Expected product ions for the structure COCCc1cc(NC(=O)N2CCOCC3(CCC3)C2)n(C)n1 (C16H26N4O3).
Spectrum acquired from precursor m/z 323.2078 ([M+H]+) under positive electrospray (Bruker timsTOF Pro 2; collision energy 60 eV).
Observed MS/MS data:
strong (>30%): 150.0670 [C7H8N3O+]
medium (5-30%): 83.0249 [C3H3N2O+] 95.0609 [C5H7N2+] 81.0459 [C4H5N2+] 80.0505 [C5H6N+] 79.0553 [C6H7+] 81.0709 [C6H9+] 132.0565 [C7H6N3+] 123.0559 [C6H7N2O+] 107.0612 [C6H7N2+] 135.0436 [C8H7O2+] 122.0720 [C6H8N3+] 105.0454 [C6H5N2+]
weak (<5%): 107.0486 [C7H7O+] 124.0516 [C5H6N3O+] 108.0325 [C5H4N2O+] 77.0397 [C6H5+] 82.0296 [C4H4NO+] 70.0297 [C3H4NO+] 93.0457 [C5H5N2+]
Collision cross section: 181.8
